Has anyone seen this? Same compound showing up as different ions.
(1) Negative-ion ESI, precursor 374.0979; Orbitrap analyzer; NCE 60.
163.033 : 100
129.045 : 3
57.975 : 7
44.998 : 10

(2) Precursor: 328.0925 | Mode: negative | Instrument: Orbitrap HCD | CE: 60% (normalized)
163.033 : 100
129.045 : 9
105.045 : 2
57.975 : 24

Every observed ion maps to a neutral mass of 329.0997 from 374.0979 as [M+HCOO]-, 329.0998 from 328.0925 as [M-H]-.
1. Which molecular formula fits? C17H16FN3OS
2. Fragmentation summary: from the [M-H]- precursor, 129.045 C8H5N2-
3. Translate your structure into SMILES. Cc1cc(C)c(C#N)c(SCCC(=O)Nc2ccc(F)cc2)n1
